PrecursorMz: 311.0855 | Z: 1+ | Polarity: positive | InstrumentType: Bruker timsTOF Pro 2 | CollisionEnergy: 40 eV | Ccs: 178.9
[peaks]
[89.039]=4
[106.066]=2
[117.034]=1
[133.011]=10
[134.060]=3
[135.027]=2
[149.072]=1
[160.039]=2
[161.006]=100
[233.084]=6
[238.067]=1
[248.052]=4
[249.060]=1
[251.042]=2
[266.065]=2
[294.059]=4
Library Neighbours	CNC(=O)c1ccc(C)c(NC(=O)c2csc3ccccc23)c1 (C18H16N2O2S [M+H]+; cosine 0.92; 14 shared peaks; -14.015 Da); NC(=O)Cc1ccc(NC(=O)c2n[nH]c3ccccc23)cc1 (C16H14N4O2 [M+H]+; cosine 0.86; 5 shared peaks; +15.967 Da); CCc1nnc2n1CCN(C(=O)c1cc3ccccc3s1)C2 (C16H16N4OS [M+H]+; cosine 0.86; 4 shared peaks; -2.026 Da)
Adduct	[M+H]+
Neutral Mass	310.0776
Formula	C17H14N2O2S
Smiles	Cc1ccc(C(N)=O)cc1NC(=O)c1csc2ccccc12
